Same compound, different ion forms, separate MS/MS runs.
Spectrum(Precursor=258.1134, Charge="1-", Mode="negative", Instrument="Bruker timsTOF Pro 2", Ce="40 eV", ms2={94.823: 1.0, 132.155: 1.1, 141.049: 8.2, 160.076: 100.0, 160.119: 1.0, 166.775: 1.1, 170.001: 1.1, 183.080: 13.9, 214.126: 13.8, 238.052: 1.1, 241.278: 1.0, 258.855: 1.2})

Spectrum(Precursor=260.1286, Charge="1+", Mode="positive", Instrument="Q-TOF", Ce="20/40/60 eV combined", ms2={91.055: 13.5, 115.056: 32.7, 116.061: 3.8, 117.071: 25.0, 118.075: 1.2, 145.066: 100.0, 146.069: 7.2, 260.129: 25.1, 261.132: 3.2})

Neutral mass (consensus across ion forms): 259.1207 from 258.1134 as [M-H]-; 259.1213 from 260.1286 as [M+H]+
1. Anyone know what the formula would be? C15H17NO3
2. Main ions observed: from the [M+H]+ precursor, 145.066 C10H9O+, 117.071 C9H9+, 115.056 C9H7+, 91.055 C7H7+
3. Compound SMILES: O=C(O)C1CCN(C(=O)c2ccc3c(c2)CCC3)C1
